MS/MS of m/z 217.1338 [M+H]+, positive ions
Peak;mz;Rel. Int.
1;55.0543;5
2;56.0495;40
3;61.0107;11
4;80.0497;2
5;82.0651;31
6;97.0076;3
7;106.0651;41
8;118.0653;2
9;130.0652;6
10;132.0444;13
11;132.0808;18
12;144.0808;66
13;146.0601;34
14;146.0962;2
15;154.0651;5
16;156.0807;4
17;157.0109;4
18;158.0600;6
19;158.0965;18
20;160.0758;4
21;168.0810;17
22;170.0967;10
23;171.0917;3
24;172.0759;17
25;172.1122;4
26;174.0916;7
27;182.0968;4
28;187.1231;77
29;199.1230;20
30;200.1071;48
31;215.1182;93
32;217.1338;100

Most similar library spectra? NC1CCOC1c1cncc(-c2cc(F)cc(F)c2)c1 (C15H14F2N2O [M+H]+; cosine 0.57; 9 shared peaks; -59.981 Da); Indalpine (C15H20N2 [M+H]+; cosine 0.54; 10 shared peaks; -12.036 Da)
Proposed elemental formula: C13H16N2O
Molecular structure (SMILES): O=C1Nc2ccccc2CC12CCNCC2
Instrument: Orbitrap ID-X
Collision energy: 45% (normalized)
